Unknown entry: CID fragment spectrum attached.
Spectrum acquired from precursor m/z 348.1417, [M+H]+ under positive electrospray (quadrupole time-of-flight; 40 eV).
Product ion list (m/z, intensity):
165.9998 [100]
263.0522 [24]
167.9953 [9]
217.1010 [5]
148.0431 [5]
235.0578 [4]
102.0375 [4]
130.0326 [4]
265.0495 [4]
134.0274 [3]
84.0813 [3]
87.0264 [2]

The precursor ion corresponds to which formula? C14H26N3O3S2+. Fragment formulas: 263.0522 C9H15N2O3S2+; 217.1010 C9H17N2O2S+; 148.0431 C5H10NO2S+. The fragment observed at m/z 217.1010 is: C9H17N2O2S+. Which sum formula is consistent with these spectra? C14H25N3O3S2. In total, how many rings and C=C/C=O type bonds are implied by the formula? 4. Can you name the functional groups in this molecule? amide, sulfonamide, thioether, piperidine, pyrrolidine. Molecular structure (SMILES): O=C(C1CCCN1S(=O)(=O)N1CCCCC1)N1CCSCC1.
